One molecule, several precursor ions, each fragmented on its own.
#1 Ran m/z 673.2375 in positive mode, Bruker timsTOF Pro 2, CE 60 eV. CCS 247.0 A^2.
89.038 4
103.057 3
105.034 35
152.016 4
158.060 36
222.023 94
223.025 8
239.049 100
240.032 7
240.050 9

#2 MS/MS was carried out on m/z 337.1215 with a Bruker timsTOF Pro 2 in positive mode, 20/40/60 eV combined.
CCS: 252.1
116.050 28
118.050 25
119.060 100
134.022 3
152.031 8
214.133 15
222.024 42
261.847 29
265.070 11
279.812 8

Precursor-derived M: 336.1151 from 673.2375 as [2M+H]+, 336.1142 from 337.1215 as [M+H]+.
FORMULA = C16H20N2O4S
FRAGMENTS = from the [2M+H]+ precursor, 240.032 C10H10NO4S+; 239.049 C10H11N2O3S+; 222.023 C10H8NO3S+; 158.060 C10H8NO+
NAME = 2-methyl-N-(4-methyloxan-4-yl)-5-phenyl-1,3-oxazole-4-sulfonamide
SMILES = c1(-c2oc(C)nc2S(=O)(=O)NC2(C)CCOCC2)ccccc1
